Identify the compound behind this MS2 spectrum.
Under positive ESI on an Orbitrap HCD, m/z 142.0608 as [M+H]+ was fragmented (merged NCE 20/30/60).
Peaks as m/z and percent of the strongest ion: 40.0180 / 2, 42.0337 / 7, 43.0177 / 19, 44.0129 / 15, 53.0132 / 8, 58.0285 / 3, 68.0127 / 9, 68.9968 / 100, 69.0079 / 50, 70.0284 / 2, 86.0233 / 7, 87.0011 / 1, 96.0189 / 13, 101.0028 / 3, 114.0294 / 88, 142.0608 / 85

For [M+H]+ the neutral molecule weighs 142.0608 - 1.0073 = 141.0535.
Within 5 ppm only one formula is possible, C5H7N3O2, with an error of -2.1 ppm and RDBE 4.
Interpretation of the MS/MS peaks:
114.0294 C3H4N3O2+, loss of ethylene (C2H4)
96.0189 C3H2N3O+, loss of C2H6O
53.0132 C2HN2+, loss of C3H7NO2
Everything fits 1-ETHYL-1H-1,2,3-TRIAZOLE-5-CARBOXYLIC ACID, C5H7N3O2, SMILES OC(=O)c1cnnn1CC.
